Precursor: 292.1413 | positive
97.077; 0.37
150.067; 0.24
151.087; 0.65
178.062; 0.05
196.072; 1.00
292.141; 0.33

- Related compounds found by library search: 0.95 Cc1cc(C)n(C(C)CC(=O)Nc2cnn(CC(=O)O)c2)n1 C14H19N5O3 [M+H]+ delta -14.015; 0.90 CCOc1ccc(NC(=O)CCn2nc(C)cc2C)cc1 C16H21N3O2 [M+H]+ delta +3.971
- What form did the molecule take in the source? [M+H]+
- Which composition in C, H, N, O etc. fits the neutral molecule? C13H17N5O3
- Annotate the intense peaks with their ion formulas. 196.072 C8H10N3O3+, 178.062 C8H8N3O2+, 151.087 C8H11N2O+, 150.067 C7H8N3O+, 97.077 C5H9N2+
- Proposed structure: Cc1cc(C)n(CCC(=O)Nc2cnn(CC(=O)O)c2)n1
- Best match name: 2-{4-[3-(3,5-dimethyl-1H-pyrazol-1-yl)propanamido]-1H-pyrazol-1-yl}acetic acid
- Instrument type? Bruker timsTOF Pro 2
- Which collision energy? 20 eV
- CCS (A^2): 170.6
